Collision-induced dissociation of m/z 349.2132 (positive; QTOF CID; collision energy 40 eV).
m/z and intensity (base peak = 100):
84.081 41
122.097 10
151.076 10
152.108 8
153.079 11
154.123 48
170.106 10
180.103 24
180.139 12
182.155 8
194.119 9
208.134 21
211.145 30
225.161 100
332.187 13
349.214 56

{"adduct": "[M+H]+", "formula": "C19H28N2O4", "smiles": "COc1ccccc1OCCN1CCC(C2OCCC2C(N)=O)CC1", "name": "(2R,3S)-2-{1-[2-(2-methoxyphenoxy)ethyl]piperidin-4-yl}oxolane-3-carboxamide"}
